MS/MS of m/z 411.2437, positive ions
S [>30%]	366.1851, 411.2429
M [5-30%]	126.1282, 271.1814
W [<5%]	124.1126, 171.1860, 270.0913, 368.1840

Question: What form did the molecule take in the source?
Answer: [M+H]+
Question: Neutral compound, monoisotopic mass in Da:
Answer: 410.2352
Question: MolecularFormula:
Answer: C20H34N4O3S
Question: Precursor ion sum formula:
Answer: C20H35N4O3S+
Question: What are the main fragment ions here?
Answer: 366.1851 C18H28N3O3S+; 271.1814 C17H23N2O+; 126.1282 C8H16N+
Question: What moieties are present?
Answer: tertiary amine; sulfonamide; urea; benzene ring
Question: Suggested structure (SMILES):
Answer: C1CCCCCC1(CNC(=O)NCc1ccc(CS(=O)(=O)NC)cc1)N(C)C
Question: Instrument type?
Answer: Bruker timsTOF Pro 2
Question: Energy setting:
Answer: 20 eV
Question: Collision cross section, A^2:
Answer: 189.2
